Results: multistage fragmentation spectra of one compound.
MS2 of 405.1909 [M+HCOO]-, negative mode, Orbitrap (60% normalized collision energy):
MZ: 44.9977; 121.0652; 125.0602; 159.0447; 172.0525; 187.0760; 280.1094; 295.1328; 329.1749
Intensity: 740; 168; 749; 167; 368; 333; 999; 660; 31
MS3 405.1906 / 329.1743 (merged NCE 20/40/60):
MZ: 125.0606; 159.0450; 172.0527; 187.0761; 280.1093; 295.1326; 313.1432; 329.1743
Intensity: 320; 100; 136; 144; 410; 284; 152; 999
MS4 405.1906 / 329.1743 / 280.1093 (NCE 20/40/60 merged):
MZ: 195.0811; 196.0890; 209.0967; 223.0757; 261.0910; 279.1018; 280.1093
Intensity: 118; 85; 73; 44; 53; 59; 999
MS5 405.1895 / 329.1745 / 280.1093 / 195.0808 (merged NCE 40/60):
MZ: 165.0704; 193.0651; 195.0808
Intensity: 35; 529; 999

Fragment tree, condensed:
C22H29O7-, minus C2H4O3 gives C20H25O4-, minus C2H9O gives C18H16O3-, minus C4H5O2 gives C14H11O-
Formula	C21H28O5
Smiles	CC12C=CC(=O)C=C1CCC1C2C(O)CC2(C)C1CCC2(O)C(=O)CO
Name	prednisolone
